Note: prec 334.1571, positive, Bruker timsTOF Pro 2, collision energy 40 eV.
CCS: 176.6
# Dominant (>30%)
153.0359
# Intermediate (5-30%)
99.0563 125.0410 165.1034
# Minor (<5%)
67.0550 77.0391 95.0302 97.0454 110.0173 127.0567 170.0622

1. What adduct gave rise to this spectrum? [M+H]+
2. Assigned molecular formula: C17H20FN3O3
3. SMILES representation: COc1cccc(C(=O)NC2CCC(Cc3nnc(C)o3)C2)c1F
